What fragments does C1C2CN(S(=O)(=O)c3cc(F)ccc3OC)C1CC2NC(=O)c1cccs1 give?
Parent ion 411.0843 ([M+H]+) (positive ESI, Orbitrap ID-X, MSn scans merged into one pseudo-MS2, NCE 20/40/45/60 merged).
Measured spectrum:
msms = {82.995: (10, "C4H3S+"), 97.045: (12, "C6H6F+"), 110.990: (100, "C5H3OS+"), 128.016: (9, "C5H6NOS+"), 189.002: (7, "C7H6FO3S+"), 207.012: 15, 218.028: (12, "C8H9FNO3S+"), 411.084: (65, "C18H20FN2O4S2+")}
